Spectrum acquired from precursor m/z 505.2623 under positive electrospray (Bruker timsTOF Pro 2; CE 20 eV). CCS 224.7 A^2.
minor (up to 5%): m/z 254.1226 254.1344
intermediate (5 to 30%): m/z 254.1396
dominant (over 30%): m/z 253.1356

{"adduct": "[2M+H]+", "formula": "C13H17FN2O2", "name": "2-(2-fluorophenoxy)-1-(piperazin-1-yl)propan-1-one", "smiles": "CC(Oc1ccccc1F)C(=O)N1CCNCC1"}
